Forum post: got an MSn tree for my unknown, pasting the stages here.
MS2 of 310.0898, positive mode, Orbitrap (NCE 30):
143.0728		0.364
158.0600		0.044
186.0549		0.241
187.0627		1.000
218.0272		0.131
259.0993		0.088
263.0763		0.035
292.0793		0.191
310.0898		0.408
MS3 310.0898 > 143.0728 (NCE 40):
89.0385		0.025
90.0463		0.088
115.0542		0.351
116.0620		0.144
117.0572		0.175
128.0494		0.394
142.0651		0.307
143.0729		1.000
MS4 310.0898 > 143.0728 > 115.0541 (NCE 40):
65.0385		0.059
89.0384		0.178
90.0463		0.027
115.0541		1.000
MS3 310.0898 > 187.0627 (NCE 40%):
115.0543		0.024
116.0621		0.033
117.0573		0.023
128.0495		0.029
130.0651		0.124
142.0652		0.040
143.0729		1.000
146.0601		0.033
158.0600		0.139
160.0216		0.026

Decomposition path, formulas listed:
C18H16NO2S+ -(C8H7O2S)-> C10H9N+ -(CH2N)-> C9H7+
C18H16NO2S+ -(C7H7S)-> C11H9NO2+
Q: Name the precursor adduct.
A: [M+H]+
Q: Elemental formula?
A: C18H15NO2S
Q: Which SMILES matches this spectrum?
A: c12ccccc1cc(C(=O)O)c(CSc1ccc(C)cc1)n2
